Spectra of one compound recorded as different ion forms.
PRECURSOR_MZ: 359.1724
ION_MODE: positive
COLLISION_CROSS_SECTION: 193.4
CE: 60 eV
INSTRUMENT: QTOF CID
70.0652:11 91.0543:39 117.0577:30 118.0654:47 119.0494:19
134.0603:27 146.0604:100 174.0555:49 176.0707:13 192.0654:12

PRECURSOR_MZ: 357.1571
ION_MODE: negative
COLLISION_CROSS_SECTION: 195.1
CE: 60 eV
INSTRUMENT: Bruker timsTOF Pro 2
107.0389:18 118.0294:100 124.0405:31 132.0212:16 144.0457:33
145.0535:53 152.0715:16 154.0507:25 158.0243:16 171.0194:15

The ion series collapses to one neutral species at 358.1651 from 359.1724 as [M+H]+, 358.1644 from 357.1571 as [M-H]-.
formula	C18H22N4O4
fragments	from the [M+H]+ precursor, 119.0494 C8H7O+, 91.0543 C7H7+, 70.0652 C4H8N+
smiles	Cc1c(C(=O)N2CCCC2C(=O)O)nnn1-c1ccc(OC(C)C)cc1
name	1-{5-methyl-1-[4-(propan-2-yloxy)phenyl]-1H-1,2,3-triazole-4-carbonyl}pyrrolidine-2-carboxylic acid
